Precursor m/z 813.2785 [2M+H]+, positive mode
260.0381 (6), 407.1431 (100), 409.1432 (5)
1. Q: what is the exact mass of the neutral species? 406.1351
2. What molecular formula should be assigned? C23H22N2O3S
3. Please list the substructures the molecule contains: amide, aniline nitrogen, sulfonamide, benzene ring, pyrrolidine
4. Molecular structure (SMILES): c1(C(=O)N2CCCC2c2ccccc2)ccc(NS(=O)(=O)c2ccccc2)cc1
5. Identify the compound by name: N-[4-(2-phenylpyrrolidine-1-carbonyl)phenyl]benzenesulfonamide
6. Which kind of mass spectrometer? Bruker timsTOF Pro 2
7. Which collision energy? 40 eV
8. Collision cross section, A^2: 277.1
